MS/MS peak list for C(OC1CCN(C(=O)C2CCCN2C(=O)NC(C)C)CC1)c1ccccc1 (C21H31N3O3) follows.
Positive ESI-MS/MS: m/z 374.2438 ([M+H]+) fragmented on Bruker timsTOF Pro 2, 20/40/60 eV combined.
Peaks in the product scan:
HIGH (over 30%): 289.1916 [C17H25N2O2+] | MID (5 to 30%): 70.0664 [C4H8N+], 84.0817 [C5H10N+], 91.0553 [C7H7+], 155.1188 [C8H15N2O+], 183.1135 [C9H15N2O2+], 192.1392 [C12H18NO+], 315.1716 [C18H23N2O3+] | LOW (up to 5%): 174.1286 [C12H16N+]
